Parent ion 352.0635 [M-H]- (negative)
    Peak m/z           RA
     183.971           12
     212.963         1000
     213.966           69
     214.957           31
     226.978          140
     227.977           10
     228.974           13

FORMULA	C16H17Cl2N3O2
FRAGMENTS	226.978 C9H5Cl2N2O-; 212.963 C8H3Cl2N2O-
SMILES	O=C(Cn1cnc2c(Cl)cc(Cl)cc2c1=O)NC1CCCCC1
INSTRUMENT	Bruker timsTOF Pro 2
COLLISION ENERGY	40 eV
CCS	177.6
